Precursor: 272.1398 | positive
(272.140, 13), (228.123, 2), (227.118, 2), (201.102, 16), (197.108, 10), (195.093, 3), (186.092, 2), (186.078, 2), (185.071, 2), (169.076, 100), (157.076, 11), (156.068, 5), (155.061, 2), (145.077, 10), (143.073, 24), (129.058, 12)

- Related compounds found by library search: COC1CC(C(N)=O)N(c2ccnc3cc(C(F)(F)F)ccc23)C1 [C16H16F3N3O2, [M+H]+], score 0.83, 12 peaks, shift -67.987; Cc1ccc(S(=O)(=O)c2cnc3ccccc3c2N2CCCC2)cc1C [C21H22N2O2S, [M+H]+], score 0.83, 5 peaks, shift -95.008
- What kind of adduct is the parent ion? [M+H]+
- Top-ranked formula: C15H17N3O2
- Note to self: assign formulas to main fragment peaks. 201.102 C12H13N2O+, 197.108 C13H13N2+, 169.076 C11H9N2+, 157.076 C10H9N2+, 156.068 C10H8N2+, 145.077 C9H9N2+, 129.058 C9H7N+
- 2D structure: COC1CC(C(N)=O)N(c2ccnc3ccccc23)C1
- Instrument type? Bruker timsTOF Pro 2
- Collision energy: 40 eV
- Collision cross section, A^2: 159.4
